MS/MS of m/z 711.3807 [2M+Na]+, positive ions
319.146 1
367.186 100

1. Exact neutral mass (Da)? 344.1961
2. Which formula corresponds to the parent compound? C17H24N6O2
3. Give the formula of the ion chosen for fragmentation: C34H48N12NaO4+
4. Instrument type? Bruker timsTOF Pro 2
5. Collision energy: 60 eV
6. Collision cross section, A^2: 248.6
